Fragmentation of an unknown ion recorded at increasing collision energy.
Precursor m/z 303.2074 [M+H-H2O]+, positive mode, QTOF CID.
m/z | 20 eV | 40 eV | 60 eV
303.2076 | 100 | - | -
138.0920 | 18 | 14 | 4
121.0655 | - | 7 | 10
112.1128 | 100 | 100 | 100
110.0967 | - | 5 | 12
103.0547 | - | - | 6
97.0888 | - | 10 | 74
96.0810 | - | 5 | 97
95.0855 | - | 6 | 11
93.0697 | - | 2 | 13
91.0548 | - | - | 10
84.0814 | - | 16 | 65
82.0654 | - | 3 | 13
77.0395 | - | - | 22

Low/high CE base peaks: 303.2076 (C18H27N2O2+) / 112.1128 (C7H14N+).
Proposed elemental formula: C18H28N2O3. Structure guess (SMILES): CCOc1cccc(CCNC(=O)N2CCCC2C(C)(C)O)c1.
